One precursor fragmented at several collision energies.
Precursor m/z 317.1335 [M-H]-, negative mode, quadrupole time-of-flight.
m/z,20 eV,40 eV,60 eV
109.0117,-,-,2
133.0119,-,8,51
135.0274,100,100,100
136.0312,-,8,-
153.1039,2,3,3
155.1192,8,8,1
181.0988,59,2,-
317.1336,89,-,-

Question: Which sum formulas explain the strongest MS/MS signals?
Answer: 181.0988 C9H13N2O2-; 135.0274 C8H7S-; 133.0119 C8H5S-
Question: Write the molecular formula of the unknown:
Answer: C17H22N2O2S
Question: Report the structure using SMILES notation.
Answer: C1(C(=O)NC2CCCCC2C(=O)NC)CSc2ccccc21
